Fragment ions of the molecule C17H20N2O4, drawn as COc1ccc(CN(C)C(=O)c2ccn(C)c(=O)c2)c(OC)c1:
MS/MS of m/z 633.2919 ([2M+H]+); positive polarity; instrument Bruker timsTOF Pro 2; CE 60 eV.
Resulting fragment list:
(77.037 33) (110.062 28)(C6H8NO+) (121.067 73)(C8H9O+) (121.078 25)(C7H9N2+) (122.062 34) (136.041 33)(C7H6NO2+) (136.047 54) (151.076 999) (165.064 31)
Ion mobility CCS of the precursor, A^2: 238.6
